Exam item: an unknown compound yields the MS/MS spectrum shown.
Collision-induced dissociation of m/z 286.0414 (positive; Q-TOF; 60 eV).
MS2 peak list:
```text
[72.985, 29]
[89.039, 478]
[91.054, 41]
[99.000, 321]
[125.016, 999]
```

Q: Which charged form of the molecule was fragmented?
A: [M+H]+
Q: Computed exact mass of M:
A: 285.0339
Q: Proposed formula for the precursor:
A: C11H13ClN3O2S+
Q: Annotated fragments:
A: 125.016 C7H6Cl+, 91.054 C7H7+, 89.039 C7H5+
Q: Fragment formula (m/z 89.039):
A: C7H5+
Q: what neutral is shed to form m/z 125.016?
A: C4H7N3O2S
Q: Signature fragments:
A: 125.016 = chlorobenzyl; 91.054 = benzyl/tropylium
Q: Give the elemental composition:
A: C11H12ClN3O2S
Q: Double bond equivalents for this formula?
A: 7
Q: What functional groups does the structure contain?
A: methoxy, benzene ring, aryl chloride
Q: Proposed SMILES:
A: COc1cccc(Cl)c1Cn1cnnc1S(C)=O
Q: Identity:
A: 4-[(2-chloro-6-methoxyphenyl)methyl]-3-methanesulfinyl-4H-1,2,4-triazole
